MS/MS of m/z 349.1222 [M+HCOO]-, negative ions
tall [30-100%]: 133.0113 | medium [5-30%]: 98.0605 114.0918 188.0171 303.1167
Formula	C16H20N2O2S
Fragments	303.1167 C16H19N2O2S-; 188.0171 C10H6NOS-; 133.0113 C8H5S-; 114.0918 C6H12NO-; 98.0605 C5H8NO-
Smiles	CC1(O)CCCN(C(=O)NCc2cc3ccccc3s2)C1
Instrument	Bruker timsTOF Pro 2
Collision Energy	40 eV
Ccs	195.3
